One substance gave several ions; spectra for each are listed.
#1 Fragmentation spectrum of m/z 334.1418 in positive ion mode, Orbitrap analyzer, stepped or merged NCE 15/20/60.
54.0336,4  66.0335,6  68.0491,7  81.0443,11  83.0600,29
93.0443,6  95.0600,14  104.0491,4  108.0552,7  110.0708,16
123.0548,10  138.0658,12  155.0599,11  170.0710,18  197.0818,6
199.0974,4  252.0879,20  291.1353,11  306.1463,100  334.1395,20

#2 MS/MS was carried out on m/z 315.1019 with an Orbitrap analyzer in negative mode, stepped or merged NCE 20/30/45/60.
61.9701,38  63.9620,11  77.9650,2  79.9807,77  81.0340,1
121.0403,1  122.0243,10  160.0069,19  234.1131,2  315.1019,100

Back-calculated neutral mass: 316.1080 from 334.1418 as [M+NH4]+; 316.1092 from 315.1019 as [M-H]-.
Q: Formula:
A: C13H20N2O5S
Q: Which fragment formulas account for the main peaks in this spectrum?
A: from the [M-H]- precursor, 160.0069 C5H6NO3S-; 122.0243 C6H4NO2-; 79.9807 H2NO2S-; 63.9620 O2S-; 61.9701 NOS-
Q: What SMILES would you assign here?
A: CCC1(NC(=O)c2cc(S(N)(=O)=O)c(C)o2)CCOCC1
